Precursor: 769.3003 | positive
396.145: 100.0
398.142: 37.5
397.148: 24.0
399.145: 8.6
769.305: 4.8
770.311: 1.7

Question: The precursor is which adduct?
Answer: [2M+Na]+
Question: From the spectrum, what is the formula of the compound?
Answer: C20H24ClN3O2
Question: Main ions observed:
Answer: 396.145 C20H24ClN3NaO2+
Question: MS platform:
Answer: Bruker timsTOF Pro 2
Question: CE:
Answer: 20 eV
Question: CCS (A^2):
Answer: 284.8
